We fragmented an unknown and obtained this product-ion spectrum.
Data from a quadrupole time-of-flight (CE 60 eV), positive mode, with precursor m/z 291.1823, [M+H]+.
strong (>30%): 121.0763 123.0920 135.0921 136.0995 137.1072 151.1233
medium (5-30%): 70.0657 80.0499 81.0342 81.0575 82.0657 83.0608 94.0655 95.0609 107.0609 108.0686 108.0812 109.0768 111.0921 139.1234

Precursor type [M+H]+; M(neutral) = 291.1823 - 1.0073 = 290.1750 Da.
12 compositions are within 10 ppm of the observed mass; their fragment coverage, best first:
C15H22N4O2 +2.6 ppm, 100%
C8H19FN10O +7.9 ppm, 100%
C10H20F2N8 -9.9 ppm, 99%
C8H22N10S +0.2 ppm, 89%
C12H23FN4O3 -1.4 ppm, 79%
Fragment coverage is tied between C15H22N4O2 and C8H19FN10O; the assignment is C15H22N4O2 (+2.6 ppm, RDBE 7).
Formulas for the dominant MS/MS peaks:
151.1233 C9H15N2+, loss of C6H8N2O2
139.1234 C8H15N2+, loss of C7H8N2O2
137.1072 C8H13N2+, loss of C7H10N2O2
136.0995 C8H12N2+, loss of C7H11N2O2
135.0921 C8H11N2+, loss of C7H12N2O2
123.0920 C7H11N2+, loss of C8H12N2O2
121.0763 C7H9N2+, loss of C8H14N2O2
These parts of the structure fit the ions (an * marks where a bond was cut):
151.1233 *Cc1c(CC)nn(C)c1CC
139.1234 *c1c(CC)nn(C)c1CC
137.1072 *c1c(CC)nn(C)c1CC
136.0995 *c1c(CC)nn(C)c1CC
The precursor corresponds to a C15H22N4O2 species with structure CCc1nn(C)c(CC)c1CNC(=O)NCc1ccco1.
